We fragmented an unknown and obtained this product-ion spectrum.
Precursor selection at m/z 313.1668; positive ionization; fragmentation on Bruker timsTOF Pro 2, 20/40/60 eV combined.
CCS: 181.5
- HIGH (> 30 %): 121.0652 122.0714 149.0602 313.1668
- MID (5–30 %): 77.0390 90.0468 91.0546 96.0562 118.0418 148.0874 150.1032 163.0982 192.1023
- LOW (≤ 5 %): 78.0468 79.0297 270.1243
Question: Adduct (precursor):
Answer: [M+H]+
Question: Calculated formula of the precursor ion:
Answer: C17H21N4O2+
Question: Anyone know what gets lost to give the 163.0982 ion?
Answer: C9H10O2
Question: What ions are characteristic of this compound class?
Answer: 91.0546 = benzyl/tropylium, 77.0390 = phenyl
Question: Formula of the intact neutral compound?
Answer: C17H20N4O2
Question: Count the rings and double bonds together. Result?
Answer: 10
Question: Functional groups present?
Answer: ester; methoxy; tertiary amine; benzene ring; piperazine; pyrimidine
Question: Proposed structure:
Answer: COC(=O)c1ccc(CN2CCN(c3ncccn3)CC2)cc1
